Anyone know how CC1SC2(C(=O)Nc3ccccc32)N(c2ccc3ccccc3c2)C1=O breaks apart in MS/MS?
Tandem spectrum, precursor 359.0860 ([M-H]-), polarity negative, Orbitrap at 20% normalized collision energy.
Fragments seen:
190.0323 13 C10H8NOS-
271.0868 10 C18H11N2O-
281.1074 15 C20H13N2-
315.0952 57 C20H15N2S-
359.0850 100 C21H15N2O2S-
